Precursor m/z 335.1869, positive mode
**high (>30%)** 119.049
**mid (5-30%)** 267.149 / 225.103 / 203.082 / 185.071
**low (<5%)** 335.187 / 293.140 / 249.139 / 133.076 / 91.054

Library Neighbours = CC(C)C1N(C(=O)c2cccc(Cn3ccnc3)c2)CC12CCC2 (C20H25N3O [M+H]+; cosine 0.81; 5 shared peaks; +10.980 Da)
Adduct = [M+H]+
Candidate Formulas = C20H22N4O (+0.8 ppm), C17H31FOS2 (-1.2 ppm), C16H27FO6 (+1.4 ppm), C17H23FN4O2 (-2.6 ppm), C15H22F4N4 (+4.7 ppm); 17 CHNOPSFCl formulas within 5 ppm
Formula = C20H22N4O
Fragments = 293.140 C17H17N4O+; 267.149 C17H19N2O+; 225.103 C14H13N2O+; 185.071 C11H9N2O+; 119.049 C8H7O+
Neutral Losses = C3H6 (propene) to 293.140
Smiles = CC(C)N(Cc1ccccn1)C(=O)c1cccc(Cn2ccnc2)c1
Instrument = Orbitrap ID-X
Collision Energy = NCE 30
